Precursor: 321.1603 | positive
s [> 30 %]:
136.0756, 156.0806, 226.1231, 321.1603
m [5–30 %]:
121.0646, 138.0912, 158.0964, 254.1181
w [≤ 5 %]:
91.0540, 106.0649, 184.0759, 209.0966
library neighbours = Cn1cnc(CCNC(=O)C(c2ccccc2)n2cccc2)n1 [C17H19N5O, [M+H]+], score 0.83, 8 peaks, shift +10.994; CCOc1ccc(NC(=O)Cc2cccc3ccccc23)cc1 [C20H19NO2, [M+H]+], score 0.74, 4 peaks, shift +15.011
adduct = [M+H]+
neutral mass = 320.1525
candidate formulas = C13H20N8S (-0.4 ppm), C20H20N2O2 (+1.7 ppm), C9H23ClF2N6O2 (-2.8 ppm), C10H18F2N8O2 (+3.0 ppm), C15H21ClN6 (+4.4 ppm); 20 CHNOPSFCl formulas within 5 ppm
formula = C20H20N2O2
fragments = 226.1231 C15H16NO+; 156.0806 C11H10N+; 136.0756 C8H10NO+
smiles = O=C(NCCc1ccc(O)cc1)C(c1ccccc1)n1cccc1
instrument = Orbitrap ID-X
collision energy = NCE 15%
